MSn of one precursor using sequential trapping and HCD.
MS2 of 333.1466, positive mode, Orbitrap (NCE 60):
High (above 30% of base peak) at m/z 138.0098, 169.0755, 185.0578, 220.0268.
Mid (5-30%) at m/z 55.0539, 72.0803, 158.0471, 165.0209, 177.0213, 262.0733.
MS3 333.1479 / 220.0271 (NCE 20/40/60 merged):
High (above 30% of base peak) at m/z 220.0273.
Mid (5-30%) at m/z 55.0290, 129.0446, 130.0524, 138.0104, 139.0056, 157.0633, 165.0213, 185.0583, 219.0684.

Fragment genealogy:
C17H22ClN4O+, minus C7H15N gives C10H7ClN3O+
Adduct: [M+H]+
Formula: C17H21ClN4O
Smiles: N1(C(=O)Nc2cnn(-c3ccccc3Cl)c2C(C)C)CC(C)C1
